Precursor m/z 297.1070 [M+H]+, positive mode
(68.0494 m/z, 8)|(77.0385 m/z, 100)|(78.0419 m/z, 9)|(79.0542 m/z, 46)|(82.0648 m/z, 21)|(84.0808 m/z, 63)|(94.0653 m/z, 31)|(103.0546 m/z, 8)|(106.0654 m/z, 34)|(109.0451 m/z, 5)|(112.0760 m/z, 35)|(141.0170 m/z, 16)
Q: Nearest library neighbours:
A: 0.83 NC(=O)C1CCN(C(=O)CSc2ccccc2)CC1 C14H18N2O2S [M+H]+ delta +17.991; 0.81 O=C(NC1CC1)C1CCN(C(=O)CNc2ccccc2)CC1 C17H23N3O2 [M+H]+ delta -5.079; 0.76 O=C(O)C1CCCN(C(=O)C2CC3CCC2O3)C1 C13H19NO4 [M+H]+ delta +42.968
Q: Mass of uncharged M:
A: 296.0995
Q: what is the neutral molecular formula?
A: C14H17FN2O2S
Q: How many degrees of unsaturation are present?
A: 7
Q: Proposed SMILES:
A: NC(=O)C1CCN(C(=O)CSc2cccc(F)c2)CC1
Q: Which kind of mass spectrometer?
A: Bruker timsTOF Pro 2
Q: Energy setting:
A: 60 eV
Q: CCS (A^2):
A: 164.6
